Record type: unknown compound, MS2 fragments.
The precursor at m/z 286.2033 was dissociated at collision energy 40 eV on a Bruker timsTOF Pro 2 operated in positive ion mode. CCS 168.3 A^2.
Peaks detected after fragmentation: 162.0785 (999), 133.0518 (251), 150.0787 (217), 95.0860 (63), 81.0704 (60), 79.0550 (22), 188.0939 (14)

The [M+H]+ assignment implies a neutral mass of 286.2033 - 1.0073 = 285.1960 Da.
Within 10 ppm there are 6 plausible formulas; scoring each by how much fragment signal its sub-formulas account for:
C16H23N5 +2.4 ppm, 100%
C15H28ClN3 -4.0 ppm, 99%
C15H27NO4 +7.1 ppm, 100%
Candidate C16H23N5 preferred (+2.4 ppm, RDBE 8); candidates such as C15H27NO4 achieve the same coverage only with more heteroatom kinds.
Reading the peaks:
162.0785 C7H8N5+, loss of C9H16
150.0787 C6H8N5+, loss of C10H16
133.0518 C6H5N4+, loss of C10H19N
95.0860 C7H11+, loss of C9H13N5
81.0704 C6H9+, loss of C10H15N5
Bond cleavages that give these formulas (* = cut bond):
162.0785 *CN(*)c1ncnc2c1cnn2C
150.0787 *N(*)c1ncnc2c1cnn2C
133.0518 *c1ncnc2c1cnn2C
81.0704 *CC1(*)CCCC1
Compound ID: 2-{1-methyl-1H-pyrazolo[3,4-d]pyrimidin-4-yl}-1-(propan-2-yl)-2-azaspiro[3.4]octane; molecular formula C16H23N5; SMILES CC(C)C1N(c2ncnc3c2cnn3C)CC12CCCC2
